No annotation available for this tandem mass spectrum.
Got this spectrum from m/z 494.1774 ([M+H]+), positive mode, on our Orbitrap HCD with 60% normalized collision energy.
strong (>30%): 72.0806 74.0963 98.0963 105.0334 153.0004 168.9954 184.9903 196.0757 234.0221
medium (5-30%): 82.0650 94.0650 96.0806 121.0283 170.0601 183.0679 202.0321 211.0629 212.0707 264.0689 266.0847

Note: [M+H]+ assumed; M = 494.1774 - 1.0073 = 493.1701 Da.
Neutral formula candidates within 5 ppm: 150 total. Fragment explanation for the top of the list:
C25H28N5O2PS 0.0 ppm, 100%
C15H27N9O8S -0.4 ppm, 91%
C23H31N3O5S2 -0.8 ppm, 100%
Coverage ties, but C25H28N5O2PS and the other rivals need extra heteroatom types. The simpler C23H31N3O5S2 is right (-0.8 ppm; RDBE 10).
Can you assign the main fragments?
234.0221 C11H8NO3S+, loss of C12H24N2O2S
168.9954 C7H5O3S+, loss of C16H27N3O2S
153.0004 C7H5O2S+, loss of C16H27N3O3S
105.0334 C7H5O+, loss of C16H27N3O4S2; benzoyl
72.0806 C4H10N+, loss of C19H22N2O5S2
Candidate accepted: CCN(CC)S(=O)(=O)c1ccc(NC(=O)c2cccc(S(=O)(=O)N3CCC(C)CC3)c2)cc1, C23H31N3O5S2.
